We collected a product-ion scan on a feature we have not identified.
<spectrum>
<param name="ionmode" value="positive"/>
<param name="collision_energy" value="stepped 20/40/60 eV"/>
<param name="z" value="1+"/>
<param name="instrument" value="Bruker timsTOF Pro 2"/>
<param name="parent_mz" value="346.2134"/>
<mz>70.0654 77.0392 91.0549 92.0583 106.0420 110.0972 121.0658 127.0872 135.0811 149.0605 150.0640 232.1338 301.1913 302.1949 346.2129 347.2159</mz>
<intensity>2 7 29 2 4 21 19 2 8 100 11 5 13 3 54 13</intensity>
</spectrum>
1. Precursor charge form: [M+H]+
2. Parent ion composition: C19H28N3O3+
3. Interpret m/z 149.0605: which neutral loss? C10H19N3O
4. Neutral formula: C19H27N3O3
5. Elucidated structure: COc1cc(C(=O)N2CCC(N3CCCC3C(N)=O)CC2)ccc1C
